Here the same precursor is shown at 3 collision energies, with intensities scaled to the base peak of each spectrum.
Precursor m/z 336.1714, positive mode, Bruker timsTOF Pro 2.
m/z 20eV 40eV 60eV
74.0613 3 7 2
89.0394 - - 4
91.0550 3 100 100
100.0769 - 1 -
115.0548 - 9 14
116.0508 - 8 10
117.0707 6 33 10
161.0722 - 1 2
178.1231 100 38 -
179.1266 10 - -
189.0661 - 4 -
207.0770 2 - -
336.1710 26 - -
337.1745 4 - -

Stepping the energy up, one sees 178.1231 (C11H16NO+) lose its lead to 91.0550 (C7H7+).
adduct	[M+H]+
fragments	178.1231 C11H16NO+; 117.0707 C9H9+; 115.0548 C9H7+; 91.0550 C7H7+
formula	C20H21N3O2
smiles	N#Cc1cccc(CNC(=O)N2CCOC(Cc3ccccc3)C2)c1
